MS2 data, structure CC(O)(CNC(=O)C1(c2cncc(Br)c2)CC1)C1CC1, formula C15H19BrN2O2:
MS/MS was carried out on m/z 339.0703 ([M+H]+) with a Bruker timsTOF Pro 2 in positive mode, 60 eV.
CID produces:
strong (>30%): 117.0581
medium (5-30%): 195.9764 90.0470 116.0501 181.9605 89.0387
weak (<5%): 223.9718 146.0358
